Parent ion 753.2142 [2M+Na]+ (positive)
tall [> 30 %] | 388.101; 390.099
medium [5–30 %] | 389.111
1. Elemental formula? C15H19ClF3N3O2
2. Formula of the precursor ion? C30H38Cl2F6N6NaO4+
3. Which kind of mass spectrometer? Bruker timsTOF Pro 2
4. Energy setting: 40 eV
5. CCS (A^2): 267.3
